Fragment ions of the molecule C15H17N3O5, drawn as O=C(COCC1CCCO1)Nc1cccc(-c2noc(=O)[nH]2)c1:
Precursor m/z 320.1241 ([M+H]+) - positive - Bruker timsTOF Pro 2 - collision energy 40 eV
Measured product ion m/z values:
m/z  Int.  ion
218.0565  25  C10H8N3O3+
190.0617  153  C9H8N3O2+
178.0613  96  C8H8N3O2+
147.0558  29
146.0712  117
134.0725  54  C7H8N3+
119.0600  28  C7H7N2+
118.0525  36  C7H6N2+
115.0760  83  C6H11O2+
104.0499  32  C7H6N+
92.0502  45  C6H6N+
85.0654  1000  C5H9O+
73.0651  24  C4H9O+
71.0495  41  C4H7O+
67.0550  222  C5H7+
